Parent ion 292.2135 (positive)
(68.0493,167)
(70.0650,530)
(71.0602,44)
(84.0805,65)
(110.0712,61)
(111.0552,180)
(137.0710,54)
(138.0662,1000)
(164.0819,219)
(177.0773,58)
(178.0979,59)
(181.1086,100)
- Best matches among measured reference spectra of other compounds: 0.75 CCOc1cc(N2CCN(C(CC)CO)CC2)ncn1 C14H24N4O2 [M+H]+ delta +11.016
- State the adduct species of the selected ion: [M+H]+
- Neutral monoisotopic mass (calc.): 291.2059
- Which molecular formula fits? C15H25N5O
- Which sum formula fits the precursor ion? C15H26N5O+
- Label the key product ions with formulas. 181.1086 C8H13N4O+, 164.0819 C8H10N3O+, 138.0662 C6H8N3O+, 70.0650 C4H8N+, 68.0493 C4H6N+
- Please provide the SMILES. CC(C)Oc1cc(N2CCN(C3CCNC3)CC2)ncn1
- Which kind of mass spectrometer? Orbitrap ID-X
- Collision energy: NCE 60
